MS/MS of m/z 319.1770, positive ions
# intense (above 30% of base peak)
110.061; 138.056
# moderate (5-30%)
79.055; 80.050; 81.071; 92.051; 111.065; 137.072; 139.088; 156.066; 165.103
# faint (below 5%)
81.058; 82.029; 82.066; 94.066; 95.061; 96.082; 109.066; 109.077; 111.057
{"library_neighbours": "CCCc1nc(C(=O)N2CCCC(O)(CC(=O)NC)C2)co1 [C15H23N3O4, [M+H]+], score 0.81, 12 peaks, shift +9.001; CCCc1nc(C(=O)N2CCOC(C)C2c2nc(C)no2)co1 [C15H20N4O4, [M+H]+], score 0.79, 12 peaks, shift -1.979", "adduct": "[M+H]+", "candidate_formulas": "C16H22N4O3 (+1.7 ppm), C14H27N2O4P (-3.5 ppm), C11H23ClN8O (+4.4 ppm), C11H22F4N4O2 (+5.8 ppm); 23 CHNOPSFCl formulas within 10 ppm", "formula": "C16H22N4O3", "fragments": "165.103 C9H13N2O+, 139.088 C7H11N2O+, 138.056 C7H8NO2+, 110.061 C6H8NO+, 80.050 C5H6N+", "name": "(2S,3S)-2-methyl-3-(5-methyl-1,3,4-oxadiazol-2-yl)-1-(2-propyl-1,3-oxazole-4-carbonyl)piperidine", "smiles": "C1(c2nnc(C)o2)CCCN(C(=O)c2coc(CCC)n2)C1C", "instrument": "Bruker timsTOF Pro 2", "collision_energy": "60 eV", "ccs": "177.0"}
